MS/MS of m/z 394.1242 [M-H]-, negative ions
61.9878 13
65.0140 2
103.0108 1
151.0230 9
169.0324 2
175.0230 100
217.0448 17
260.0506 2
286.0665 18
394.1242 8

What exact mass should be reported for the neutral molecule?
395.1318
Determine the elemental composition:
C16H16F3N7O2
Putative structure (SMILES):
Cc1nc(C(=O)NC(CO)Cc2ccccc2)nn1-c1n[nH]c(C(F)(F)F)n1
MS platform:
Orbitrap ID-X
Energy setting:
45% (normalized)
